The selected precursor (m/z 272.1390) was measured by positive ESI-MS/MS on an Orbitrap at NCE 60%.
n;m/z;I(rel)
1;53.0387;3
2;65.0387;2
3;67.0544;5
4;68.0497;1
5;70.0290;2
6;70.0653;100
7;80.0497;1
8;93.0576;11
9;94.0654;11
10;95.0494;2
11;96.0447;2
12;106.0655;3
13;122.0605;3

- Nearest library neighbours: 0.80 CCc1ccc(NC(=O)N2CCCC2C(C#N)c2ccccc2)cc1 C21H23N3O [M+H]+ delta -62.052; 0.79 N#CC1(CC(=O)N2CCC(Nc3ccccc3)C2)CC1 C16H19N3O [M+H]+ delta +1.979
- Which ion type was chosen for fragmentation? [M+H]+
- Formula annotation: C15H17N3O2
- Major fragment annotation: 122.0605 C7H8NO+; 94.0654 C6H8N+; 93.0576 C6H7N+; 70.0653 C4H8N+; 53.0387 C4H5+
- What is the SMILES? Cc1ccc(NC(=O)N2CCCC2c2ccon2)cc1
